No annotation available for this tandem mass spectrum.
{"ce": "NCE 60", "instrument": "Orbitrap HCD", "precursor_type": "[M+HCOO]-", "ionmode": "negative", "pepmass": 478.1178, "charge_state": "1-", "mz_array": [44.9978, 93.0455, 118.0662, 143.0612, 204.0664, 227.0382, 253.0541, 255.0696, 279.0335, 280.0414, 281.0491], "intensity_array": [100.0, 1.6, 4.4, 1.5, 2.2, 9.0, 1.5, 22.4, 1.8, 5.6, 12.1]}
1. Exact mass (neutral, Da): 433.1193
2. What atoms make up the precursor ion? C25H21ClN3O5-
3. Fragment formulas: 281.0491 C16H10ClN2O-, 255.0696 C15H12ClN2-, 44.9978 CHO2-
4. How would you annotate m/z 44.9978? CHO2-
5. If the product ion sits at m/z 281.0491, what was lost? C9H11NO4
6. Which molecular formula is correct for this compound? C24H20ClN3O3
7. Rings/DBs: 16
8. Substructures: amide, benzene ring, pyridine, imidazole, aryl chloride
9. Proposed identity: N-[(2H-1,3-BENZODIOXOL-5-YL)METHYL]-3-[2-(4-CHLOROPHENYL)IMIDAZO[1,2-A]PYRIDIN-3-YL]PROPANAMIDE
10. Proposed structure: O=C(CCc1c(-c2ccc(Cl)cc2)nc2ccccn12)NCc1ccc2c(c1)OCO2
